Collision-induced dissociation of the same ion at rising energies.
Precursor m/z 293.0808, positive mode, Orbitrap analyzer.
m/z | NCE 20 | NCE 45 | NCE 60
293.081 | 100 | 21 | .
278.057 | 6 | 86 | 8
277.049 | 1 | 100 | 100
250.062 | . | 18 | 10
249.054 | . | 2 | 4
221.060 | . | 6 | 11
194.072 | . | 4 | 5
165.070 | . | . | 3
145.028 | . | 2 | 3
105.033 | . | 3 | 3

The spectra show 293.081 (C18H13O4+) as the strongest signal at low energy, with 277.049 (C17H9O4+) taking its place at high energy.
Q: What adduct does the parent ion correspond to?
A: [M+H]+
Q: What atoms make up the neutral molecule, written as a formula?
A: C18H12O4
Q: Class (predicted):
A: Flavonoids
Q: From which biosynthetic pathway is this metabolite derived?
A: Shikimates and Phenylpropanoids > Flavonoids
Q: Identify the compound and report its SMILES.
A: COc1c(-c2ccccc2)oc2c(ccc3occc32)c1=O
Q: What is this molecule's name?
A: Karanjin
